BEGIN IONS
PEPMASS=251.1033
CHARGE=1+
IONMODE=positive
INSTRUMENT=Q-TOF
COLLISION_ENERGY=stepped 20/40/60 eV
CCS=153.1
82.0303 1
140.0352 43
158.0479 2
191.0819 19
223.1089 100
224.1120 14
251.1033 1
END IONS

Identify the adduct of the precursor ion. [M+H]+. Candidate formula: C12H14N2O4. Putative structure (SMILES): Cc1cc(CC(=O)NC2CC3(C(=O)O)CC23)no1.
